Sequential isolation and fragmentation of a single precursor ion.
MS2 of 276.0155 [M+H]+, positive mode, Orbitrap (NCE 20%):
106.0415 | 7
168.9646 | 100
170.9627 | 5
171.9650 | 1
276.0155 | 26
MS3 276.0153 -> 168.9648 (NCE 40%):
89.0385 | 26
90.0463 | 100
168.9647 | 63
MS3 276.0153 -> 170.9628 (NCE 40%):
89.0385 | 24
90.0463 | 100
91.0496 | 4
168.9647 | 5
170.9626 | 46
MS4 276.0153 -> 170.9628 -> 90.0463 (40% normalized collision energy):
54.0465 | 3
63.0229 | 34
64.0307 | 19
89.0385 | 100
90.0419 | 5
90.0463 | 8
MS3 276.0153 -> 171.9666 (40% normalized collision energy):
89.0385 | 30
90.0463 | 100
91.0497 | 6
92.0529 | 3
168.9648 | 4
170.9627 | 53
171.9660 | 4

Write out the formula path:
C11H16BrClN+ -(C4H10ClN)-> C7H6Br+
formula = C11H15BrClN
smiles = CCN(CCCl)Cc1ccccc1Br
name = DSP 4
